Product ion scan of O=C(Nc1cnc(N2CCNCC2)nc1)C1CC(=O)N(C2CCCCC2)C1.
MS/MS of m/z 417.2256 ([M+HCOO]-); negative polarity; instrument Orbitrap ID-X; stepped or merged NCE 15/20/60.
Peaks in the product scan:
Big peaks	371.220 [C19H27N6O2-]
Mid-size peaks	260.115 [C12H14N5O2-]; 232.120 [C11H14N5O-]; 180.102 [C10H14NO2-]; 178.109; 152.108 [C9H14NO-]
